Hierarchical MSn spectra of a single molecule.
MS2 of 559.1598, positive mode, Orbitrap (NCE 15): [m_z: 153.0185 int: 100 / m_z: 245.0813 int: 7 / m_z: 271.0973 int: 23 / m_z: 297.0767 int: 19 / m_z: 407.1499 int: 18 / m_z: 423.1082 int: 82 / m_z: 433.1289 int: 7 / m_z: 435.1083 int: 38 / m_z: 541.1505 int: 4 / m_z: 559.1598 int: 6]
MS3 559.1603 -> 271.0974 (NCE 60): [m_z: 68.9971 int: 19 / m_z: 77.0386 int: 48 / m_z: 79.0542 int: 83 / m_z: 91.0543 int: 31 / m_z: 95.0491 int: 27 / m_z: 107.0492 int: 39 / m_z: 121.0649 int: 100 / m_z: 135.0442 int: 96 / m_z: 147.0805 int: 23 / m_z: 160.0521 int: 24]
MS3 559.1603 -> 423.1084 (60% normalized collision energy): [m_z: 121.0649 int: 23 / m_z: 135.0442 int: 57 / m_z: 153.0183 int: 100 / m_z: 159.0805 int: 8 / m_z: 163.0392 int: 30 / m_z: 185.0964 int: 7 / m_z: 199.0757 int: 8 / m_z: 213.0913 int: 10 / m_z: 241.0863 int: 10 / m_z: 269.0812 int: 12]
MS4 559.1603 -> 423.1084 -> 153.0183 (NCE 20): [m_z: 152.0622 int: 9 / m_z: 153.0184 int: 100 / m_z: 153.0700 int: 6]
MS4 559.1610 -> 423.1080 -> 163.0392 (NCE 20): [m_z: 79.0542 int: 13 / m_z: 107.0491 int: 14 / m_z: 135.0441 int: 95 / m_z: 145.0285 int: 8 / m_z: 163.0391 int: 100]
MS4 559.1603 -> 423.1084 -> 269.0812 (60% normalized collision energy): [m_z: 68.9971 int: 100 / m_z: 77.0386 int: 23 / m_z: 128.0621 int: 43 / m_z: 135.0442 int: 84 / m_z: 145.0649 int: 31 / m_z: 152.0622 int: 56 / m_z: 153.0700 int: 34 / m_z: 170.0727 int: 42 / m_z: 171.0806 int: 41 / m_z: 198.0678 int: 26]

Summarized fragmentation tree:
C31H27O10+ -(C15H12O6)-> C16H15O4+
C31H27O10+ -(C8H8O2)-> C23H19O8+ -(C16H14O4)-> C7H5O4+
C31H27O10+ -(C8H8O2)-> C23H19O8+ -(C14H12O5)-> C9H7O3+
C31H27O10+ -(C8H8O2)-> C23H19O8+ -(C7H6O4)-> C16H13O4+
Which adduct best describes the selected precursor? [M+H]+
Determine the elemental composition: C31H26O10
Can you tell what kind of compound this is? Isoflavonoids / Pyranoisoflavonoids
Tentative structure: COc1ccc(C2Oc3cc(O)cc(O)c3C(=O)C2c2c(O)cc3c(c2O)CC(O)C(c2ccc(O)cc2)O3)cc1
